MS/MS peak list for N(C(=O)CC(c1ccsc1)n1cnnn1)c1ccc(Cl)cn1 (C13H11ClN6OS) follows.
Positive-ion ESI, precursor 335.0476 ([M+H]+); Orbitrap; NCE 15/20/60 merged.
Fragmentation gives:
mz:109.0102; ab:30; label:C6H5S+ / mz:129.0211; ab:30; label:C5H6ClN2+ / mz:130.0050; ab:8 / mz:137.0053; ab:53; label:C7H5OS+ / mz:155.0005; ab:3; label:C6H4ClN2O+ / mz:223.0093; ab:8 / mz:247.0092; ab:9; label:C12H8ClN2S+ / mz:265.0197; ab:100; label:C12H10ClN2OS+
